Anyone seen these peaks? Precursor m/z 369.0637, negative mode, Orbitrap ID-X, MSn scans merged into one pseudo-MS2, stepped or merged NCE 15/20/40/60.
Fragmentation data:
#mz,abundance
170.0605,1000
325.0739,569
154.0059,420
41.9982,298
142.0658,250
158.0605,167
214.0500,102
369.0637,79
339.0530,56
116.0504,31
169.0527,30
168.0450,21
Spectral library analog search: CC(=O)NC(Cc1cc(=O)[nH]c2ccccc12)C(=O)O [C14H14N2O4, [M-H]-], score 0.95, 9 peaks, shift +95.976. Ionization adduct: [M-H]-. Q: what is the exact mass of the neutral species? 370.0720. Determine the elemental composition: C19H15ClN2O4. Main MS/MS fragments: 325.0739 C18H14ClN2O2-; 214.0500 C12H8NO3-; 170.0605 C11H8NO-; 158.0605 C10H8NO-; 154.0059 C7H5ClNO-; 142.0658 C10H8N-; 116.0504 C8H6N-; 41.9982 CNO-. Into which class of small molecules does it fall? Benzoic acids and derivatives. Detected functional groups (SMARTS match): carboxylic acid; amide; benzene ring; pyridine; aryl chloride. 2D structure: c1c(CC(NC(=O)c2ccc(Cl)cc2)C(=O)O)c2ccccc2[nH]c1=O. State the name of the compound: rebamipide.
